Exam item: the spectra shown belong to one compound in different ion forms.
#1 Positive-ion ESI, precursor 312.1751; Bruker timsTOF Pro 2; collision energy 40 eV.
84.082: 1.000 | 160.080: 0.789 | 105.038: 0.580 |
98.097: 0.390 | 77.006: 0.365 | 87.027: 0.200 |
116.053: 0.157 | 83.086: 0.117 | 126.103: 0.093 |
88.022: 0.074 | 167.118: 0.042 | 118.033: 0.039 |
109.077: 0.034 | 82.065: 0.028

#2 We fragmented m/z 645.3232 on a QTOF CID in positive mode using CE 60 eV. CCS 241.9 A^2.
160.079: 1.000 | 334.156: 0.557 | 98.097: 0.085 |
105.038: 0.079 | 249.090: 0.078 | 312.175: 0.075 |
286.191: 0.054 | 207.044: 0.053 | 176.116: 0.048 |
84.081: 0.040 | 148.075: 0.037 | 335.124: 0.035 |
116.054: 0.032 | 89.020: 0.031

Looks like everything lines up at 311.1678 from 312.1751 as [M+H]+, 311.1670 from 645.3232 as [2M+Na]+ neutral.
Formula:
C15H25N3O2S
Peak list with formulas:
from the [2M+Na]+ precursor, 334.156 C15H25N3NaO2S+, 176.116 C8H15N3Na+, 160.079 C7H14NOS+, 105.038 C4H9OS+, 98.097 C6H12N+
What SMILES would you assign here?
CC1(C)CN(Cc2noc(C3CCCCC3)n2)CCS1=O
